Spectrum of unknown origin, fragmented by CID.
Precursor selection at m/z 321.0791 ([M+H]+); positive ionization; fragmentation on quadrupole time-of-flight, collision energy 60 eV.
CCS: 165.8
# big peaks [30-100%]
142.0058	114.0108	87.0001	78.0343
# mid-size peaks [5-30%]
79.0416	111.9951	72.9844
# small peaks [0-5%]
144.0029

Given [M+H]+, one obtains M = 321.0791 - 1.0073 = 320.0718 Da.
formula_candidates=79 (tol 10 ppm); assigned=C11H17ClN4O3S; error=+2.6 ppm; rdbe=5
Fragments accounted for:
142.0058 C6H5ClNO+, loss of C5H13N3O2S
114.0108 C5H5ClN+, loss of C6H13N3O3S
111.9951 C5H3ClN+, loss of C6H15N3O3S
79.0416 C5H5N+, loss of C6H13ClN3O3S
78.0343 C5H4N+, loss of C6H14ClN3O3S
Record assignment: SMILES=C(=O)(c1cc(Cl)cn1C)N1CCN(S(=O)(=O)NC)CC1; formula=C11H17ClN4O3S
